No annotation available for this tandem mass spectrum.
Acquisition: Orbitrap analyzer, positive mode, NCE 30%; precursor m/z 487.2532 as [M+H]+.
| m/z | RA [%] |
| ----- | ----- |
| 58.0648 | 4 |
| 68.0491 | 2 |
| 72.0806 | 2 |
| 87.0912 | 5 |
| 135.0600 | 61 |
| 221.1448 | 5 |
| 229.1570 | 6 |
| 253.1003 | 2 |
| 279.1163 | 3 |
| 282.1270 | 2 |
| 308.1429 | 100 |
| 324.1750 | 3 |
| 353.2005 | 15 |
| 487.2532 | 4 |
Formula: C26H35FN4O2S
Groups: tertiary amine; aniline nitrogen; sulfonamide; benzene ring; piperazine; pyrrolidine; aryl fluoride
Smiles: CN(C)C1CN(C2CCc3cccc(F)c32)CC1c1ccc(N2CCN(S(C)(=O)=O)CC2)cc1
